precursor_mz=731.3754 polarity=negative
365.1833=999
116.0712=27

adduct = [2M-H]-
neutral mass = 366.1903
formula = C17H26N4O5
groups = carboxylic acid; amide; morpholine; pyrimidine
smiles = OC(=O)CN(CCC)C(=O)CCc1c(C)nc(N2CCOCC2)[nH]c1=O
instrument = Bruker timsTOF Pro 2
collision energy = 20 eV
ccs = 255.3
